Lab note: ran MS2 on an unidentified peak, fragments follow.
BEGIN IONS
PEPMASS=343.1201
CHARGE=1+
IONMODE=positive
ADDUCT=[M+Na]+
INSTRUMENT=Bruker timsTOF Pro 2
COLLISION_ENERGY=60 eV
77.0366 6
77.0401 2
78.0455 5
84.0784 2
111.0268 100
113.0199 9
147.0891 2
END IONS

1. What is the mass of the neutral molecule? 320.1307
2. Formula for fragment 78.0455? C6H6+
3. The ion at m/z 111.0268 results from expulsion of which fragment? C9H13N4NaO2
4. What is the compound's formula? C15H20N4O2S
5. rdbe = 8
6. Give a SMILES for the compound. COC(=O)c1cn(C2CCN(Cc3ccc(C)s3)CC2)nn1
7. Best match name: methyl 1-{1-[(5-methylthiophen-2-yl)methyl]piperidin-4-yl}-1H-1,2,3-triazole-4-carboxylate
